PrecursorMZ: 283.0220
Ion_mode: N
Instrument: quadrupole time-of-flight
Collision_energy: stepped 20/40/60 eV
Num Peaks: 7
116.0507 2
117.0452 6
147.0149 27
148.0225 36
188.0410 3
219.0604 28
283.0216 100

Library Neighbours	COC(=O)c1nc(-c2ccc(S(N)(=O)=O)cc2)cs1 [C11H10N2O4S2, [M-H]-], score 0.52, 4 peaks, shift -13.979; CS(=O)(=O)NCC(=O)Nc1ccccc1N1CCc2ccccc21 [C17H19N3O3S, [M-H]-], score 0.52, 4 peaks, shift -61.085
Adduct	[M-H]-
Neutral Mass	284.0289
Candidate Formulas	C11H12N2O3S2 (+1.2 ppm), C7H11F2N4O2PS (-5.5 ppm), C9H9N4O5P (-6.3 ppm); 58 CHNOPSFCl formulas within 10 ppm
Formula	C11H12N2O3S2
Smiles	COCc1nc(-c2ccc(S(N)(=O)=O)cc2)cs1
